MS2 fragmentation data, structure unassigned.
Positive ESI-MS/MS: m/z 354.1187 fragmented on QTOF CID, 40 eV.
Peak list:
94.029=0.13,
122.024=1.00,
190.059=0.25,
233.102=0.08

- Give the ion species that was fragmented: [M+H]+
- Molecule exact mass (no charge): 353.1100
- Ion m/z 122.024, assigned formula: C6H4NO2+
- Write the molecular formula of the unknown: C15H14F3N5O2
- Structure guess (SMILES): O=C(c1ccc(=O)[nH]c1)N1CCN(c2nccc(C(F)(F)F)n2)CC1
- Name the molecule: 5-{4-[4-(trifluoromethyl)pyrimidin-2-yl]piperazine-1-carbonyl}-1,2-dihydropyridin-2-one
